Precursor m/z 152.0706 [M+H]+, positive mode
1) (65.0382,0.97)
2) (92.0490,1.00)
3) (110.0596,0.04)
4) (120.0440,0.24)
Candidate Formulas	C8H9NO2 (0.0 ppm)
Formula	C8H9NO2
Fragments	120.0440 C7H6NO+, 110.0596 C6H8NO+, 92.0490 C6H6N+
Class	Benzenoids / Benzene and substituted derivatives
Smiles	O(C)C(=O)c1ccccc1N
Name	Methyl anthranilate
Reported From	Brassica rapa
Instrument	Orbitrap ID-X
Collision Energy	NCE 60%
